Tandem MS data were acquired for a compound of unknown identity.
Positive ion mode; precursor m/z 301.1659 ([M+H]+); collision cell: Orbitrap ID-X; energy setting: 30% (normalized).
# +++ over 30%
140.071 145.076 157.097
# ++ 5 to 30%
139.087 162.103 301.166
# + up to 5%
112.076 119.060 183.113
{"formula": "C16H20N4O2", "smiles": "CC(NC(=O)C1CCN(C)C(=O)C1)c1nc2ccccc2[nH]1"}
